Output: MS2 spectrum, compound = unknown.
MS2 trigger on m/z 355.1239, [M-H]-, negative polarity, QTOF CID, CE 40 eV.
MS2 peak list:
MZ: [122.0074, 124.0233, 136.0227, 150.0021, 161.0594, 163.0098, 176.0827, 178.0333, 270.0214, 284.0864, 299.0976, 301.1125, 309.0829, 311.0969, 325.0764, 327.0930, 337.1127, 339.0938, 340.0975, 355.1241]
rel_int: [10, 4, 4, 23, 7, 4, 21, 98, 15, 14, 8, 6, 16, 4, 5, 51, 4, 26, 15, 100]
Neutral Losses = CH3 (a methyl radical) to 340.0975; C2H4 (ethylene) to 327.0930
Formula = C18H20N4O2S
Smiles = CC(C)(C)c1ncc(NC(=O)c2ccc3c(c2)NC(=O)CCS3)cn1
